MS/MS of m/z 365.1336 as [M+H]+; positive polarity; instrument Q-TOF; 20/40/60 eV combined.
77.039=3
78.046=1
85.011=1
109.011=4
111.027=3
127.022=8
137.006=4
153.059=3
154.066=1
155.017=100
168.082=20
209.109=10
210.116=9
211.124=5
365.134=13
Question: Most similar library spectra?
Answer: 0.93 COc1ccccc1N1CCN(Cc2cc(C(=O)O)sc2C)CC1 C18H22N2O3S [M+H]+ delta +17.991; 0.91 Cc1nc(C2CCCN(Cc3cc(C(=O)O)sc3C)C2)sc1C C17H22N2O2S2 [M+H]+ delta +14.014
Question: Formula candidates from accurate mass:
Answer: C11H21FN8OS2 (-0.1 ppm), C18H21FN2O3S (+1.7 ppm), C10H20N8O5S (-3.9 ppm), C14H27ClF2O4S (-6.4 ppm), C17H29ClO2S2 (-9.4 ppm); 112 CHNOPSFCl formulas within 10 ppm
Question: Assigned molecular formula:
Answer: C18H21FN2O3S
Question: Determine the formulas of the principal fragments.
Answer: 211.124 C11H16FN2O+; 209.109 C11H14FN2O+; 168.082 C9H11FNO+; 155.017 C7H7O2S+; 127.022 C6H7OS+
Question: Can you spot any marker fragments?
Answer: 77.039 = phenyl
Question: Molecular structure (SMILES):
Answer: COc1cc(N2CCN(Cc3cc(C(=O)O)sc3C)CC2)ccc1F
